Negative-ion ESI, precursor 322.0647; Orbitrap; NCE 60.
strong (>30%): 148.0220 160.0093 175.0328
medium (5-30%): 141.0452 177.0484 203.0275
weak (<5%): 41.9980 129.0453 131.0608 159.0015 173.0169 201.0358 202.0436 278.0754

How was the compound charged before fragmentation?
[M-H]-
Formula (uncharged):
C17H13N3O2S
Fragment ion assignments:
41.9980 CNO-
Predicted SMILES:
Cc1cc(C)c2c(n1)sc1c(=O)n(-c3ccccc3)c(=O)[nH]c12
